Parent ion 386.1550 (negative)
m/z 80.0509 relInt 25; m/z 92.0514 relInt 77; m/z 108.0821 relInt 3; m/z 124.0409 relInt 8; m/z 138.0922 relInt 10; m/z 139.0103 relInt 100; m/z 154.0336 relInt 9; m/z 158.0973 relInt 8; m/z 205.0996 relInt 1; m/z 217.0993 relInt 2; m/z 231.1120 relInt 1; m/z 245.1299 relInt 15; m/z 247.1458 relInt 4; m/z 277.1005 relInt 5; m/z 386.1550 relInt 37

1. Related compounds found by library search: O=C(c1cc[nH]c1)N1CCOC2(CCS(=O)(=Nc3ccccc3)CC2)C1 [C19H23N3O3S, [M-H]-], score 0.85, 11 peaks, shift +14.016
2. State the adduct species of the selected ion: [M-H]-
3. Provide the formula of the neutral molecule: C20H25N3O3S
4. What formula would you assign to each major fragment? 277.1005 C14H17N2O2S-, 245.1299 C14H17N2O2-, 154.0336 C7H8NOS-, 139.0103 C6H5NOS-, 138.0922 C8H12NO-, 124.0409 C6H6NO2-, 92.0514 C6H6N-, 80.0509 C5H6N-
5. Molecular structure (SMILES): Cc1c[nH]cc1C(=O)N1CCOC2(CCS(=O)(=Nc3ccccc3)CC2)C1
6. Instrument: Bruker timsTOF Pro 2
7. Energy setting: 40 eV
8. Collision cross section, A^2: 195.9
